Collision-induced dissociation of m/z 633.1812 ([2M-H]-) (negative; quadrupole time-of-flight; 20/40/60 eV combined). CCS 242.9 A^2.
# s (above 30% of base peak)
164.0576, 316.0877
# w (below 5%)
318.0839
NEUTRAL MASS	317.0946
FORMULA	C14H15N5O2S
GROUPS	methoxy, thioether, benzene ring, pyrimidine
SMILES	COc1cccc(CSCc2cc(=O)n3nc(N)[nH]c3n2)c1
